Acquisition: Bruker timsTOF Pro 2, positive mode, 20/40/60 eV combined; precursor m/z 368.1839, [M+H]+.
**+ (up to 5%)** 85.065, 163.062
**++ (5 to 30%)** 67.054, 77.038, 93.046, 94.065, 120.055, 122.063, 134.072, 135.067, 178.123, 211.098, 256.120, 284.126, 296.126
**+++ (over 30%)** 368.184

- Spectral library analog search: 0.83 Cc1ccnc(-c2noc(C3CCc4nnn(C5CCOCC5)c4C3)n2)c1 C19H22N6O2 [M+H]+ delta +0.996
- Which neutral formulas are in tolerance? C17H34ClNOS2 (-1.1 ppm), C18H21N7O2 (+2.6 ppm), C15H25ClF3N5 (+4.3 ppm), C18H23F6N (+8.6 ppm); 55 CHNOPSFCl formulas within 10 ppm
- Composition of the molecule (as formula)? C18H21N7O2
- What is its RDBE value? 12
- Groups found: pyrimidine
- Putative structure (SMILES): Cc1ccnc(-c2noc(C3CCc4nnn(C5CCOCC5)c4C3)n2)n1
